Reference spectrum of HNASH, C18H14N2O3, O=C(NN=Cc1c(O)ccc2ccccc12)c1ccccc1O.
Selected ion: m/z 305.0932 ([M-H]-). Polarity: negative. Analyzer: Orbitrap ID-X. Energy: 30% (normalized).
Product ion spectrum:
41.9981 5
93.0342 4
118.0294 11
136.0400 100
157.0654 17
167.0610 5
168.0450 17
185.0713 8
305.0917 10
